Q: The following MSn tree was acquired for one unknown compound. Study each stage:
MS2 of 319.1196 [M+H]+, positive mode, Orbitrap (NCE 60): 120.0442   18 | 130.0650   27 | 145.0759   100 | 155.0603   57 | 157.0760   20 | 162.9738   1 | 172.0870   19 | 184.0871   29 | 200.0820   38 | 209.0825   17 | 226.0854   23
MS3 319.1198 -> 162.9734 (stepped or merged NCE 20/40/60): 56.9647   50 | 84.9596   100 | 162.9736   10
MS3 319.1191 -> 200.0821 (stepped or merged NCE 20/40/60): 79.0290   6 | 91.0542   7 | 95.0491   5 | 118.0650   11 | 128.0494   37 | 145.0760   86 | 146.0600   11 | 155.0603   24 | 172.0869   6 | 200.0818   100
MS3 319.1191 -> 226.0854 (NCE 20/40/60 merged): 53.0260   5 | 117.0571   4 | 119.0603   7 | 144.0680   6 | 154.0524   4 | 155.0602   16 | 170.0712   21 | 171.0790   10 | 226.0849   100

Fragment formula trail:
C18H15N4O2+ -(C7H5NO)-> C11H10N3O+
formula	C18H14N4O2
smiles	Nc1cccc(-c2cc3c(Oc4cccc(O)c4)ncnc3[nH]2)c1
